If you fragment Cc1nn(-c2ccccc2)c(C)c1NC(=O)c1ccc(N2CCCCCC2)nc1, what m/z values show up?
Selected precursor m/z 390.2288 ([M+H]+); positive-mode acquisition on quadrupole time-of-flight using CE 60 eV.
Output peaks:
-----
78.034 8
93.045 6
98.096 26
105.045 4
106.053 4
107.061 4
118.066 9
121.040 28
133.040 23
147.056 4
148.113 4
175.123 4
176.131 6
203.118 100
214.098 5
-----
